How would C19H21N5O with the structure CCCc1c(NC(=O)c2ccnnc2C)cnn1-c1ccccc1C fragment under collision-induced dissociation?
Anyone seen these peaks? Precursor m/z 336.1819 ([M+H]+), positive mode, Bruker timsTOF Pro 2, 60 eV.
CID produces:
mid (5-30%): 93.0451 [C5H5N2+]; 117.0579; 130.0659; 145.0775; 169.0762 [C11H9N2+]. high (>30%): 91.0546 [C7H7+]; 94.0528 [C5H6N2+]; 95.0605 [C5H7N2+]; 118.0653; 160.1110; 183.0919 [C12H11N2+].
